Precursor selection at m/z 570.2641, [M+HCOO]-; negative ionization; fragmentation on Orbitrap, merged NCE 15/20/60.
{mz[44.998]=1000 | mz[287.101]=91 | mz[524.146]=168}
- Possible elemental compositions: C32H35F4NO (+0.8 ppm), C27H33F2N7O2 (-0.9 ppm), C26H37F6NO3 (-3.6 ppm), C25H32F5N7 (+3.7 ppm); 115 CHNOPSFCl formulas within 5 ppm
- Neutral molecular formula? C27H33F2N7O2
- Index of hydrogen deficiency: 14
- Chemotaxonomic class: Amines
- What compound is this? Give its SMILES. CNC(=O)N1CCc2c(c(N3CCCc4cc(-c5cnn(C)c5)c(C(F)F)cc43)nn2C2CCOCC2)C1
